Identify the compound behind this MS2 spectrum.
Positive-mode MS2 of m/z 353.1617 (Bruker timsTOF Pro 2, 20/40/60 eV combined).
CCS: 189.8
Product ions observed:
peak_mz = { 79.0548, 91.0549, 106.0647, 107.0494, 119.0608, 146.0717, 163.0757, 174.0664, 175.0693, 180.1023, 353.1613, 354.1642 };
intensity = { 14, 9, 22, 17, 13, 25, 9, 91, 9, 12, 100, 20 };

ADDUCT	[M+H]+
FORMULA	C19H20N4O3
SMILES	Cc1c(C(=O)NC(c2ccccc2)C(C)C(=O)O)cnc2cc(C)nn12
